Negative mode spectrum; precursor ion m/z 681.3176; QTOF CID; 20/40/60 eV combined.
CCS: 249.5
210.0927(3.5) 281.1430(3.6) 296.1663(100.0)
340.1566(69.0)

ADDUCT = [2M-H]-
FORMULA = C20H23NO4
FRAGMENTS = 340.1566 C20H22NO4-, 296.1663 C19H22NO2-, 210.0927 C14H12NO-
SMILES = COc1ccccc1-c1ccc(C(C)NC(=O)C(C)(C)C(=O)O)cc1
NAME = 2-[(1-{2'-methoxy-[1,1'-biphenyl]-4-yl}ethyl)carbamoyl]-2,2-dimethylacetic acid
